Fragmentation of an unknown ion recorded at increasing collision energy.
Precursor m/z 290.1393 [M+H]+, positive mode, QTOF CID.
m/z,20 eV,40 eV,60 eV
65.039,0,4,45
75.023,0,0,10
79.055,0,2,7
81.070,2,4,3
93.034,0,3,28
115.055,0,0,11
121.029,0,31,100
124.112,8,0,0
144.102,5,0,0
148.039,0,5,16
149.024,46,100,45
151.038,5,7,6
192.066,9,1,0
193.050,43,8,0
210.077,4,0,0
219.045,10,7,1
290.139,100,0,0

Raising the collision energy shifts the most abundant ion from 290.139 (C16H20NO4+) to 121.029 (C7H5O2+).
- Which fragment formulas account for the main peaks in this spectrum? 193.050 C10H9O4+, 149.024 C8H5O3+, 148.039 C8H6NO2+, 121.029 C7H5O2+, 93.034 C6H5O+, 65.039 C5H5+
- What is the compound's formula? C16H19NO4
- Please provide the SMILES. O=C(O)c1cccc(C(=O)N2CCOC3CCCCC32)c1
- Which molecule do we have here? 3-(octahydro-2H-1,4-benzoxazine-4-carbonyl)benzoic acid
